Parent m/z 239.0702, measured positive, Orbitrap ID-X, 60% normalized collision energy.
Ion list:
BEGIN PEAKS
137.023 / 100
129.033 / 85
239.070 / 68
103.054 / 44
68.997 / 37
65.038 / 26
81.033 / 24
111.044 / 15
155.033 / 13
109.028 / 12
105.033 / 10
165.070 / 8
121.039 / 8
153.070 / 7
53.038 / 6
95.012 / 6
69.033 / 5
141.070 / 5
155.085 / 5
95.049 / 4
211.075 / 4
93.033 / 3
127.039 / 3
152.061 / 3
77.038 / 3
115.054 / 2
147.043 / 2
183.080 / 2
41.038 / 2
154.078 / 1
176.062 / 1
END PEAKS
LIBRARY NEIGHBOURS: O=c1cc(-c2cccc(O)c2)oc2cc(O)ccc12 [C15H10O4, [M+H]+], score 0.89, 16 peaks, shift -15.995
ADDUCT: [M+H]+
NEUTRAL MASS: 238.0630
FORMULA: C15H10O3
FRAGMENTS: 211.075 C14H11O2+, 129.033 C9H5O+, 103.054 C8H7+
NEUTRAL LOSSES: CO (carbon monoxide) to 211.075
DIAGNOSTIC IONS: 77.038 = phenyl
GROUPS: phenol, benzene ring
SMILES: O=c1cc(-c2ccccc2)oc2cc(O)ccc12
NAME: 7-Hydroxyflavone
